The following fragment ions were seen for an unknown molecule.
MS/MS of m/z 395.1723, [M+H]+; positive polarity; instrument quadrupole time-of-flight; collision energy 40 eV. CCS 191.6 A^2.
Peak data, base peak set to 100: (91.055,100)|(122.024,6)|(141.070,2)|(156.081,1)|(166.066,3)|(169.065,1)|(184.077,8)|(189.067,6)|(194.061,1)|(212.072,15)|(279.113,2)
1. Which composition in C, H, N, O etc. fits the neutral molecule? C21H22N4O4
2. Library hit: (3R,5R)-1-[2-(benzyloxy)pyridine-4-carbonyl]-5-(5-ethyl-1,3,4-oxadiazol-2-yl)pyrrolidin-3-ol
3. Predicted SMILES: CCc1nnc(C2CC(O)CN2C(=O)c2ccnc(OCc3ccccc3)c2)o1
